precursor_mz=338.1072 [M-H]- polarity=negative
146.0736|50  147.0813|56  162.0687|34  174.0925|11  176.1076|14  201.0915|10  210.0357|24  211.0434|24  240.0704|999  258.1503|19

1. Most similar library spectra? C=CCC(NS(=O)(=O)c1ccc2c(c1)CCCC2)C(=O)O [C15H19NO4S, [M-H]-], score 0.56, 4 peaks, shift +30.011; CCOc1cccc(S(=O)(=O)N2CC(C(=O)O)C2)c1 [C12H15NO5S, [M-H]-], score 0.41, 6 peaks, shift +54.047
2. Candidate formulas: C16H21NO5S (+1.3 ppm), C17H17N5OS (-2.7 ppm), C15H24Cl2FNO2 (-6.9 ppm), C22H14FN3 (-8.0 ppm); 64 CHNOPSFCl formulas within 10 ppm
3. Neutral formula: C16H21NO5S
4. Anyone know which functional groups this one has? carboxylic acid, sulfonamide, benzene ring
5. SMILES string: CN(C1CC(C(=O)O)C1)S(=O)(=O)c1ccc2c(c1)CC(C)(C)O2
6. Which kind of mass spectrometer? Bruker timsTOF Pro 2
7. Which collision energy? 40 eV
8. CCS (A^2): 176.6
